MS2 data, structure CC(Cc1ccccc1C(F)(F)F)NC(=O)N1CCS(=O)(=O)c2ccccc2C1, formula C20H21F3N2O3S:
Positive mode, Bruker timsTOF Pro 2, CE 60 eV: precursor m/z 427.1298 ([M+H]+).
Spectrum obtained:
91.0546	43	C7H7+
107.0496	13
109.0115	11
137.0062	12
155.0173	14
159.0423	30	C8H6F3+
169.0327	100
198.0590	56
